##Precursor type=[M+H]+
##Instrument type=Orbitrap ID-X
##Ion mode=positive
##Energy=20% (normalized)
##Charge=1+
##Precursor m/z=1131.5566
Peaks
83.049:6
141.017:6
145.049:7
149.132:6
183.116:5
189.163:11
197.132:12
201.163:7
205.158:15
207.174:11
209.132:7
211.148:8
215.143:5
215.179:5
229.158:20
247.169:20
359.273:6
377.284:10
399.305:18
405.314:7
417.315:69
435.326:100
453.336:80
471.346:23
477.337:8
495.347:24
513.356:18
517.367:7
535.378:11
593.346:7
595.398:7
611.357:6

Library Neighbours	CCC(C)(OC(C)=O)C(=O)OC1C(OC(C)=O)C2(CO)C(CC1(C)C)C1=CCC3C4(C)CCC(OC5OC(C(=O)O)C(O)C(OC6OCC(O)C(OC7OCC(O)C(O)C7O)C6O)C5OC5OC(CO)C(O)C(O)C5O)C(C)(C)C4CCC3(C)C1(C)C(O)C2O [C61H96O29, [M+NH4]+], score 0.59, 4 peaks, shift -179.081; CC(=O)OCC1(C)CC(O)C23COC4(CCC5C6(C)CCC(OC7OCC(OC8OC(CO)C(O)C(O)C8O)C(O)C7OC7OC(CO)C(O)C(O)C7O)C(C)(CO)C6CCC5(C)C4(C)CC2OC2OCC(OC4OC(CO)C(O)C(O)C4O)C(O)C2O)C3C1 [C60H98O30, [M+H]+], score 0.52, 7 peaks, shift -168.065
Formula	C55H86O24
Np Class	Terpenoids > Triterpenoids
Smiles	CC=C(C)C(=O)OC1C(O)C2(COC(C)=O)C(O)CC3(C)C(=CCC4C5(C)CCC(OC6OC(C(=O)O)C(OC7OC(CO)C(O)C(O)C7O)C(O)C6OC6OC(CO)C(O)C(O)C6O)C(C)(CO)C5CCC43C)C2CC1(C)C
Main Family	Sapindaceae
